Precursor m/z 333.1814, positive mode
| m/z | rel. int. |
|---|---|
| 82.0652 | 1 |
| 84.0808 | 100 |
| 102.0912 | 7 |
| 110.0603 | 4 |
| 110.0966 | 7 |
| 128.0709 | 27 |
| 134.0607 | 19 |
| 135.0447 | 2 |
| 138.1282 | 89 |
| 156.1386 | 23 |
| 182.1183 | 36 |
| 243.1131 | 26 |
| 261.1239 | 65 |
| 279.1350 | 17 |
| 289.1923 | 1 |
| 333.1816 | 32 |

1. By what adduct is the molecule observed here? [M+H]+
2. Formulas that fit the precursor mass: C18H24N2O4 (+1.6 ppm), C19H20N6 (-2.5 ppm), C12H26F2N2O6 (-5.3 ppm); 34 CHNOPSFCl formulas within 10 ppm
3. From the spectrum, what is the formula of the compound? C18H24N2O4
4. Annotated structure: O=C(O)c1cccc(CNC(=O)N2CCC(OC3CCC3)CC2)c1
5. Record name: 3-{[(4-cyclobutoxypiperidine-1-carbonyl)amino]methyl}benzoic acid
6. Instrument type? Bruker timsTOF Pro 2
7. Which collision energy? 20 eV
8. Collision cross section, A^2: 185.2
